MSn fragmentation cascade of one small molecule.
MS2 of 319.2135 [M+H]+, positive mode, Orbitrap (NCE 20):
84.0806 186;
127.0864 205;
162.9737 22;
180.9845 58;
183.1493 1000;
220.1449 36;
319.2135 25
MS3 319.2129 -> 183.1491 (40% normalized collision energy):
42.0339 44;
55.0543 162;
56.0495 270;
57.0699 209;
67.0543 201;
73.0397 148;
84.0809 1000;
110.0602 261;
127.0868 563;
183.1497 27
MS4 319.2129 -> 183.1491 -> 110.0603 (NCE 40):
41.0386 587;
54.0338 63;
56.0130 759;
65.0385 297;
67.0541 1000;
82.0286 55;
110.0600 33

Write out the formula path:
C17H27N4O2+ -(C7H8N2O)-> C10H19N2O+ -(C4H11N)-> C6H8NO+
Q: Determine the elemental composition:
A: C17H26N4O2
Q: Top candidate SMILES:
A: CC(C)(C)NC(=O)N1CCC(COc2ccc(C3CC3)nn2)C1
